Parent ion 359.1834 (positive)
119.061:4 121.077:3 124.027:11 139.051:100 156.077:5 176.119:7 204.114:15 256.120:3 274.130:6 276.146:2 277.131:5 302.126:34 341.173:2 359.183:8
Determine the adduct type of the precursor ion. [M+H]+. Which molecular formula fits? C17H22N6O3. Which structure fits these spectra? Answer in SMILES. C(=O)(NC1CC(=O)N(C2CC2)C1c1ccnn1C)c1cc(OC)n(C)n1. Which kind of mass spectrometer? Bruker timsTOF Pro 2. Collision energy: stepped 20/40/60 eV. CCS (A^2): 193.0.
